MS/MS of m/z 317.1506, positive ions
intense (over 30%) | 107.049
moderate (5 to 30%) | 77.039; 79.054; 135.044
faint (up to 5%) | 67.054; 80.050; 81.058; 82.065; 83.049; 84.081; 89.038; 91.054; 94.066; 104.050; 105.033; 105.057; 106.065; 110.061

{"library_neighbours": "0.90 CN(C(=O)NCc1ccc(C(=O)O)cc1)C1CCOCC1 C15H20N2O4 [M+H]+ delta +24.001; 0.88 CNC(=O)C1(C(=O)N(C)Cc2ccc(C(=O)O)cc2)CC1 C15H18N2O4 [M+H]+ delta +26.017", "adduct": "[M+H]+", "candidate_formulas": "C8H22FN6O4P (+2.9 ppm), C17H20N2O4 (+3.2 ppm), C11H22F2N2O6 (-4.0 ppm), C7H19ClF2N10 (-5.5 ppm), C22H20O2 (-9.5 ppm); 46 CHNOPSFCl formulas within 10 ppm", "formula": "C17H20N2O4", "diagnostic_ions": "91.054 = benzyl/tropylium, 77.039 = phenyl", "smiles": "CCc1noc(CC)c1CC(=O)NCc1ccc(C(=O)O)cc1", "instrument": "Bruker timsTOF Pro 2", "collision_energy": "60 eV", "ccs": "176.9"}
